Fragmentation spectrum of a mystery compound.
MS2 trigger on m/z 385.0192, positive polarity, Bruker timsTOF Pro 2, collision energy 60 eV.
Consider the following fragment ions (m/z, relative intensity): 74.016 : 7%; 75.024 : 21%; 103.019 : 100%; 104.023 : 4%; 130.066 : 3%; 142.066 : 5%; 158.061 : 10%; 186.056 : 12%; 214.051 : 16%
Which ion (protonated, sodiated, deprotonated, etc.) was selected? [M+H]+. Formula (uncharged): C18H13BrN2O3. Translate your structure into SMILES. C=CCN1C(=O)c2ccc(C(=O)Nc3ccc(Br)cc3)cc2C1=O.
